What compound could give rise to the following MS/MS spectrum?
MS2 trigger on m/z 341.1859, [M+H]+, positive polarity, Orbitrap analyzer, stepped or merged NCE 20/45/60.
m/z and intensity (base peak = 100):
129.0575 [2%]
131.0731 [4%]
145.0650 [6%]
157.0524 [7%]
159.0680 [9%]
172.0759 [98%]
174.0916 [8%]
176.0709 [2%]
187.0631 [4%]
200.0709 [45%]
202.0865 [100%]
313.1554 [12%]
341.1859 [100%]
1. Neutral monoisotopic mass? 340.1787
2. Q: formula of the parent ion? C20H25N2O3+
3. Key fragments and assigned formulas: 313.1554 C18H21N2O3+, 202.0865 C12H12NO2+, 200.0709 C12H10NO2+, 174.0916 C11H12NO+, 172.0759 C11H10NO+, 159.0680 C10H9NO+, 157.0524 C10H7NO+, 131.0731 C9H9N+
4. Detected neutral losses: C2H4 (ethylene) to 313.1554
5. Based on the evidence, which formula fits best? C20H24N2O3
6. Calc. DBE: 10
7. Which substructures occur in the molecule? amide; methoxy; benzene ring; pyridine
8. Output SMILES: COc1ccc2nc(C)c(C(=O)N3CCOCC4(CCC4)C3)cc2c1
